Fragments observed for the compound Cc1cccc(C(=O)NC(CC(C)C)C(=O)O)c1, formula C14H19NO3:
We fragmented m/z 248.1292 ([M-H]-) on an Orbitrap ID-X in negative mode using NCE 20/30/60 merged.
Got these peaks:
Ion m/z	Relative intensity	label
248.1273	822	C14H18NO3-
204.1377	999	C13H18NO-
134.0601	21	C8H8NO-
91.0545	192	C7H7-
82.0654	106	C5H8N-
41.9979	24	CNO-
